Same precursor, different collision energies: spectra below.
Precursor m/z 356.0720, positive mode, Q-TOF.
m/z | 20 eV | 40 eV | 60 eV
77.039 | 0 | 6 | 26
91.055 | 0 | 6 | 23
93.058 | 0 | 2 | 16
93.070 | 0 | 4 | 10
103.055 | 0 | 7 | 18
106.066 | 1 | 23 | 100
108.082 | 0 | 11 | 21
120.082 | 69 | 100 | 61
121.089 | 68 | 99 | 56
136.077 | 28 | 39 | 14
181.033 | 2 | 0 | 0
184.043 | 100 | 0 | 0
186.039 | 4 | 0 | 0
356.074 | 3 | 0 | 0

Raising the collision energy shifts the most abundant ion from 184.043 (C8H10NO2S+) to 106.066 (C7H8N+).
- Precursor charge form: [M+H]+
- Formula: C16H18ClNO4S
- Putative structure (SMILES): COc1cc(S(=O)(=O)Nc2cccc(C)c2C)c(OC)cc1Cl
